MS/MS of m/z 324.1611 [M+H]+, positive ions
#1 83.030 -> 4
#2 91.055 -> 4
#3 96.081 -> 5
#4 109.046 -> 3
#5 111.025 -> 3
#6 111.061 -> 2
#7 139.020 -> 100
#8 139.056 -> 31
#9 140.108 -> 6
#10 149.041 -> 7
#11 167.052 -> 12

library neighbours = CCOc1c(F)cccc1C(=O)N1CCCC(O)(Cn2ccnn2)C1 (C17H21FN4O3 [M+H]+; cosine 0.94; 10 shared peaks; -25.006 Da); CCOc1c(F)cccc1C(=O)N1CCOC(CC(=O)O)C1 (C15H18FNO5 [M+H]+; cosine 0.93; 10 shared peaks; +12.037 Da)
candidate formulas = C17H22FNO4 (+1.7 ppm), C18H18FN5 (-2.5 ppm), C20H21NO3 (+5.2 ppm); 32 CHNOPSFCl formulas within 10 ppm
formula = C17H22FNO4
precursor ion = C17H23FNO4+
fragments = 167.052 C9H8FO2+; 149.041 C9H6FO+; 140.108 C8H14NO+; 139.056 C8H8FO+; 139.020 C7H4FO2+; 96.081 C6H10N+; 91.055 C7H7+; 83.030 C5H4F+
diagnostic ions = 109.046 = fluorobenzyl
smiles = CCOc1c(F)cccc1C(=O)N1CCCC(CCC(=O)O)C1
instrument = Bruker timsTOF Pro 2
collision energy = 40 eV
ccs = 169.5
